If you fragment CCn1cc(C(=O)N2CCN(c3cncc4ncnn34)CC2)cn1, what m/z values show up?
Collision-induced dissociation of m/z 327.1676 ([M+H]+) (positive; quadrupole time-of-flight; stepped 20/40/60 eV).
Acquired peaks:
95.0249;485 = C4H3N2O+
123.0563;999 = C6H7N2O+
164.0831;38 = C8H10N3O+
192.1141;117 = C10H14N3O+
327.1689;180 = C15H19N8O+
